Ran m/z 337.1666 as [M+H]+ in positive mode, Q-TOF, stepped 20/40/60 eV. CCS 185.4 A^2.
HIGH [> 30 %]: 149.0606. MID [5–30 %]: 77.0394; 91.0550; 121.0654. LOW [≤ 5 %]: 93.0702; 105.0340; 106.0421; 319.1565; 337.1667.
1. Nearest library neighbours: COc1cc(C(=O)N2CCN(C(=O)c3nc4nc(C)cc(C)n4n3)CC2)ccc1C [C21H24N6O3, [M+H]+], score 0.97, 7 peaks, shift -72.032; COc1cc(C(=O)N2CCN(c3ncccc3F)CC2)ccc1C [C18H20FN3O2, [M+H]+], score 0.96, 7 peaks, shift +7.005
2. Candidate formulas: C12H20N10S (0.0 ppm), C10H22FN8O2P (+1.7 ppm), C19H20N4O2 (+2.1 ppm), C11H24N6O4S (+4.0 ppm), C13H22F2N4O4 (-4.7 ppm); 44 CHNOPSFCl formulas within 10 ppm
3. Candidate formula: C19H20N4O2
4. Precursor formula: C19H21N4O2+
5. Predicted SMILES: CCc1n[nH]c(-c2ccccc2NC(=O)c2ccc(C)c(OC)c2)n1
